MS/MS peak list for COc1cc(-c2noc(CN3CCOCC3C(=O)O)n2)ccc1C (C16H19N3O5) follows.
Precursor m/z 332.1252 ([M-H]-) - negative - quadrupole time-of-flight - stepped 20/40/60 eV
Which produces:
<peaks>
(111.0568; 31),
(132.0458; 72),
(141.0667; 30),
(157.0622; 16),
(187.0512; 35),
(202.0752; 50),
(288.1356; 46),
(332.1265; 100)
</peaks>
Collision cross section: 190.2
